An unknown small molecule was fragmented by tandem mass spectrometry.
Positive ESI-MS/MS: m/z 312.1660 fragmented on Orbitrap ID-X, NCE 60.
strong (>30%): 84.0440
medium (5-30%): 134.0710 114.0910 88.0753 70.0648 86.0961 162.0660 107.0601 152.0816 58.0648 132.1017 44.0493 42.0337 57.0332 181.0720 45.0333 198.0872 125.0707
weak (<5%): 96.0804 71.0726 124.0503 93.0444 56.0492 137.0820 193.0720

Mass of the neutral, [M+H]+ basis: 312.1660 - 1.0073 = 311.1587 Da
Mass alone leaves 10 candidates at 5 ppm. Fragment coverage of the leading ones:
C8H22ClN9O2 +0.7 ppm, 73%
C11H23F2N5OS -1.3 ppm, 72%
C13H21N5O4 -2.0 ppm, 100%
C13H24ClF2N3O +3.6 ppm, 69%
C12H24F2N3O2P +4.2 ppm, 73%
Since C13H21N5O4 explains more fragment intensity than any rival, it was chosen (-2.0 ppm, RDBE 6).
Annotated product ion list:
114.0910 C6H12NO+, loss of C7H10N4O3
88.0753 C4H10NO+, loss of C9H12N4O3
86.0961 C5H12N+, loss of C8H10N4O4
84.0440 C4H6NO+, loss of C9H16N4O3
70.0648 C4H8N+, loss of C9H14N4O4
Which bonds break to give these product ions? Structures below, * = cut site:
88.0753 *CN(C)CCO
70.0648 *CCN(C)C*
Which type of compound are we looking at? Purines and purine derivatives
Verdict: Xanthinol, formula C13H21N5O4, SMILES CN(CCO)CC(O)Cn1cnc2c1c(=O)n(C)c(=O)n2C.
